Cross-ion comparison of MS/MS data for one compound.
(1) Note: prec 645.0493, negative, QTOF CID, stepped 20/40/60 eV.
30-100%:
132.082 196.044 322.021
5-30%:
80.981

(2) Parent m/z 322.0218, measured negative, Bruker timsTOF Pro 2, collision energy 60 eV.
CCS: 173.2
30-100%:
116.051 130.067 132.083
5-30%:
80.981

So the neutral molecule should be 323.0283 from 645.0493 as [2M-H]-, 323.0291 from 322.0218 as [M-H]-.
1. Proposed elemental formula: C14H13NO4S2
2. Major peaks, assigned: from the [M-H]- precursor, 132.083 C9H10N-; 130.067 C9H8N-; 116.051 C8H6N-; 80.981 C4HS-
3. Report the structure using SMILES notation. CC1Cc2ccccc2N1S(=O)(=O)c1cc(C(=O)O)cs1
